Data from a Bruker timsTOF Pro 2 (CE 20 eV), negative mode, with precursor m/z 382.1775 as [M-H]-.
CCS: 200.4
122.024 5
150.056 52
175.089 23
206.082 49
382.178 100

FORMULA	C21H25N3O4
FRAGMENTS	206.082 C11H12NO3-; 175.089 C10H11N2O-; 150.056 C8H8NO2-; 122.024 C6H4NO2-
SMILES	CNC(=O)c1ccc(CN(C)C(C)C(=O)Nc2ccc3c(c2)OCCO3)cc1
NAME	4-[({1-[(2,3-dihydro-1,4-benzodioxin-6-yl)carbamoyl]ethyl}(methyl)amino)methyl]-N-methylbenzamide
